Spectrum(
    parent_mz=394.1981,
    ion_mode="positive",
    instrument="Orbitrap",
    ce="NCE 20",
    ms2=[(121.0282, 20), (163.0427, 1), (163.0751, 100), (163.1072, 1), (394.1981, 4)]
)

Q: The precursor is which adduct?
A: [M+H]+
Q: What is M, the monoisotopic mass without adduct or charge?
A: 393.1913
Q: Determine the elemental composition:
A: C20H23N7O2
Q: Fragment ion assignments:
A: 163.0751 C10H11O2+; 121.0282 C7H5O2+
Q: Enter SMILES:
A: CC(C)Oc1ccc(C(=O)N2CCN(c3ccc(-n4cncn4)nn3)CC2)cc1
